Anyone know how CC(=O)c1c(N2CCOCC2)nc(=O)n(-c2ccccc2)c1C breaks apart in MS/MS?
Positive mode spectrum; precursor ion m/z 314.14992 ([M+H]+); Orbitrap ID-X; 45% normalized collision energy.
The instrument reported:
above 30% of base peak: m/z 118.06481 179.08128 [C9H11N2O2+] 221.09186 [C11H13N2O3+] 314.14941 [C17H20N3O3+]
5-30%: m/z 43.01780 [C2H3O+] 70.02850 [C3H4NO+] 87.04378 114.05469 135.05498 [C7H7N2O+] 136.07550 151.08627 158.09602 161.07063 162.09113 177.06555 [C9H9N2O2+] 178.08615 184.07536 185.07066 [C11H9N2O+] 193.09706 272.13898 [C15H18N3O2+]
